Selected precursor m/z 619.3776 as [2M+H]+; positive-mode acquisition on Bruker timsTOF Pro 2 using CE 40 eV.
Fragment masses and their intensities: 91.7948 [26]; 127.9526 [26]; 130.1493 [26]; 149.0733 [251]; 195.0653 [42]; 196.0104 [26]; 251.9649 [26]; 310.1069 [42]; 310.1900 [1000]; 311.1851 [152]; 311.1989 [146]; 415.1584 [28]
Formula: C19H23N3O. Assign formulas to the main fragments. 310.1900 C19H24N3O+. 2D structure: Cc1cc(C)c2c(c1)CCN(C(=O)c1cnn3c1CCCC3)C2. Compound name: 6,8-dimethyl-2-{4H,5H,6H,7H-pyrazolo[1,5-a]pyridine-3-carbonyl}-1,2,3,4-tetrahydroisoquinoline.
